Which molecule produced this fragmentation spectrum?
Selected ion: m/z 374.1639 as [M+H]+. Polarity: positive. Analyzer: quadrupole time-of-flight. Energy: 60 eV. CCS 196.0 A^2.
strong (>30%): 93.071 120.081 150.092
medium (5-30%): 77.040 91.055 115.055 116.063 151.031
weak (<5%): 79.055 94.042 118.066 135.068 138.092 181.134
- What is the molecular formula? C20H24ClN3O2
- In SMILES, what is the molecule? COc1c(C)cnc(CN(C)C(=O)NC2CCc3c(Cl)cccc32)c1C
